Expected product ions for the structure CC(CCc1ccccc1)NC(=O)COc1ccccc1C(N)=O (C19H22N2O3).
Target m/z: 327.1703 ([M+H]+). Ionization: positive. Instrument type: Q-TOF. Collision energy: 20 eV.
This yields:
91.054 = 69% = C7H7+
121.030 = 2% = C7H5O2+
133.102 = 26% = C10H13+
150.056 = 3% = C8H8NO2+
178.051 = 100% = C9H8NO3+
310.144 = 36% = C19H20NO3+
327.171 = 6% = C19H23N2O3+
Collision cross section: 175.7
